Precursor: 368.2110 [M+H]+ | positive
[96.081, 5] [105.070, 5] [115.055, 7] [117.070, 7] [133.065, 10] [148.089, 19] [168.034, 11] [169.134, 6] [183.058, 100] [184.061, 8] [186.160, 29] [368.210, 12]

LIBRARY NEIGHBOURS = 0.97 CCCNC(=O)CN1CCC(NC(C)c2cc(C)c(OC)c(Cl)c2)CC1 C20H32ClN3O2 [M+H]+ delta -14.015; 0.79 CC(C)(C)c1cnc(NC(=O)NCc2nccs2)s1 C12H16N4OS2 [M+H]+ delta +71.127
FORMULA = C19H30ClN3O2
PRECURSOR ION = C19H31ClN3O2+
SMILES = COc1c(C)cc(C(C)NC2CCN(CC(=O)N(C)C)CC2)cc1Cl
INSTRUMENT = Bruker timsTOF Pro 2
COLLISION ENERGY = stepped 20/40/60 eV
CCS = 190.2
